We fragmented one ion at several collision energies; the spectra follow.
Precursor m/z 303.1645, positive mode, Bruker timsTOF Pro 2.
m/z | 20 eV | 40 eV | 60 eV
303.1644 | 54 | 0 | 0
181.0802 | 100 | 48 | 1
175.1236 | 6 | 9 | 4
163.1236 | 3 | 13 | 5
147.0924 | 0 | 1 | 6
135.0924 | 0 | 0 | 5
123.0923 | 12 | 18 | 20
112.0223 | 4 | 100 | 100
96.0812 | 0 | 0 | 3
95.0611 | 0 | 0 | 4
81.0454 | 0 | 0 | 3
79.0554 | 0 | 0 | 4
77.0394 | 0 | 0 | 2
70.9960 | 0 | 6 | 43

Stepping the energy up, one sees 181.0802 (C9H13N2S+) lose its lead to 112.0223 (C5H6NS+).
1. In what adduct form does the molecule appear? [M+H]+
2. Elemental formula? C16H22N4S
3. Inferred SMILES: n1c(CN2CCCC2c2nc3c([nH]2)CCCC3)csc1C
